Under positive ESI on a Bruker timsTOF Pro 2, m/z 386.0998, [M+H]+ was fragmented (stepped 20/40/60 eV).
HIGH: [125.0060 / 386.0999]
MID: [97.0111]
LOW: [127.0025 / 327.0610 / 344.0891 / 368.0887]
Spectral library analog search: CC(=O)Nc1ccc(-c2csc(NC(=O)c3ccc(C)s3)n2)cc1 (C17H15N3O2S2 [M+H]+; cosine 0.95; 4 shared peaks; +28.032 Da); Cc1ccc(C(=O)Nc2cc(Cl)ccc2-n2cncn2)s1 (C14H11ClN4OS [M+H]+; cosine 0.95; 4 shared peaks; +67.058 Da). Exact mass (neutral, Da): 385.0919. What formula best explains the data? C19H19N3O2S2. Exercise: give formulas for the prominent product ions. 125.0060 C6H5OS+; 97.0111 C5H5S+. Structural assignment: c1cc(CCNC(C)=O)ccc1-c1csc(NC(=O)c2ccc(C)s2)n1.
